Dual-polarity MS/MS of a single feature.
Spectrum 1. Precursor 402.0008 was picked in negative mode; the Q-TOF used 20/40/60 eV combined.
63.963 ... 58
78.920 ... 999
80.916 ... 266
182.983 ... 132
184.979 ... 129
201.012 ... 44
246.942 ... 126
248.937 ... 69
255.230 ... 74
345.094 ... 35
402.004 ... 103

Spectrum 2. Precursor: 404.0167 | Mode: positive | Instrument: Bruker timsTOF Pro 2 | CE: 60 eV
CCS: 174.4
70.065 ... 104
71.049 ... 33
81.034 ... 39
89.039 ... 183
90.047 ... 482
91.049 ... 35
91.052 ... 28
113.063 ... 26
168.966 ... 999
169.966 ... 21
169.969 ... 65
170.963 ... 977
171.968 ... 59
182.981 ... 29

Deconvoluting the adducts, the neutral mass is 403.0081 from 402.0008 as [M-H]-, 403.0094 from 404.0167 as [M+H]+.
Chemical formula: C15H18BrNO5S. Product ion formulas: from the [M-H]- precursor, 246.942 C8H8BrO2S-, 201.012 C7H7NO4S-, 78.920 Br-, 63.963 O2S-. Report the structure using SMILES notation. COC(=O)C(NC(=O)CS(=O)(=O)Cc1cccc(Br)c1)C1CC1.
